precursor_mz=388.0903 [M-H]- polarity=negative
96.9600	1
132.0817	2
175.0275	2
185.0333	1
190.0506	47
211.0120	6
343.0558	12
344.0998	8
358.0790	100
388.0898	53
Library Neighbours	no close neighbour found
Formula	C19H14F3N3O3
Fragments	358.0790 C18H11F3N3O2-; 344.0998 C18H13F3N3O-; 211.0120 C9H2F3N2O-; 190.0506 C10H8NO3-
Groups	imide; alcohol; nitrile; urea; benzene ring; trifluoromethyl
Smiles	CN1C(=O)N(c2ccc(C#N)c(C(F)(F)F)c2)C(=O)C1(CO)c1ccccc1
Instrument	Orbitrap ID-X
Collision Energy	NCE 20%
